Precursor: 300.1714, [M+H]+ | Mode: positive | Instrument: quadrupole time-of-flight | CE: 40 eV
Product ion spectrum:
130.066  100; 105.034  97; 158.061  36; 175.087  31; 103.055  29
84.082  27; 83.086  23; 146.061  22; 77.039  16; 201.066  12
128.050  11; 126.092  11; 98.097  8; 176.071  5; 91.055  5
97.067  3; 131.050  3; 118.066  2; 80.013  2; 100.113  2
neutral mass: 299.1634
precursor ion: C17H22N3O2+
fragments: 175.087 C10H11N2O+; 158.061 C10H8NO+; 130.066 C9H8N+; 84.082 C5H10N+; 83.086 C6H11+
diagnostic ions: 77.039 = phenyl
formula: C17H21N3O2
rdbe: 9
groups: urea, benzene ring
smiles: CC(C)C1CCN1C(=O)NCc1cc(-c2ccccc2)on1
